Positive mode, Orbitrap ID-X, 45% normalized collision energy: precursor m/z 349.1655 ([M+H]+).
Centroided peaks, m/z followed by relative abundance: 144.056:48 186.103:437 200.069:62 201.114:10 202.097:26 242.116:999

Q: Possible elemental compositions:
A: C20H20N4O2 (-1.2 ppm), C11H22FN8O2P (-1.5 ppm), C12H22ClFN8O (-2.0 ppm), C13H26F2O8 (-3.9 ppm); 31 CHNOPSFCl formulas within 5 ppm
Q: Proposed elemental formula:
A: C20H20N4O2
Q: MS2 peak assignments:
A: 200.069 C10H8N4O+
Q: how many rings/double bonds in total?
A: 13
Q: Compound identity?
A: 5-{5-[(3-METHYLPHENOXY)METHYL]-1,2,4-OXADIAZOL-3-YL}-1-PROPYL-1H-1,3-BENZODIAZOLE
Q: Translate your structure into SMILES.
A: CCCn1cnc2cc(-c3noc(COc4cccc(C)c4)n3)ccc21
